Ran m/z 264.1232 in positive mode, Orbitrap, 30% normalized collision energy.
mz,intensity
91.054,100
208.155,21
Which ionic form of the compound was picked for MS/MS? [M+H]+
What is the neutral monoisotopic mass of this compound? 263.1158
Give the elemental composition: C14H17NO4
Which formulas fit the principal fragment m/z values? 91.054 C7H7+
